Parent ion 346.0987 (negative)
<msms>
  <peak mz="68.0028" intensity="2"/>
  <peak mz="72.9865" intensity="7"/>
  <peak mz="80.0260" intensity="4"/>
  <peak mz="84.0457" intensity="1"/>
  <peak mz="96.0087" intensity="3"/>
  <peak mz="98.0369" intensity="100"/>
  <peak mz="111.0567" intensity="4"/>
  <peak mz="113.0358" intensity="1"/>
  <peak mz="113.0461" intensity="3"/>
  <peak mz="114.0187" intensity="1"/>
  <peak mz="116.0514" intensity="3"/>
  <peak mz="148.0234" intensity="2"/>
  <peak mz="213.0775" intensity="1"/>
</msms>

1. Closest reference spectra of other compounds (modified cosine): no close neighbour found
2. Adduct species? [M-H]-
3. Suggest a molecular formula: C15H17N5O3S
4. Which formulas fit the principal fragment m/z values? 111.0567 C5H7N2O-, 98.0369 C3H4N3O-, 96.0087 C4H2NO2-, 80.0260 C3H2N3-
5. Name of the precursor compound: N-{[(5-benzyl-1,3,4-thiadiazol-2-yl)carbamoyl]methyl}-2-acetamidoacetamide
6. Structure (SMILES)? CC(=O)NCC(=O)NCC(=O)Nc1nnc(Cc2ccccc2)s1
7. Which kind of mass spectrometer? Bruker timsTOF Pro 2
8. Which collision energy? 60 eV
9. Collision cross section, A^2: 186.8
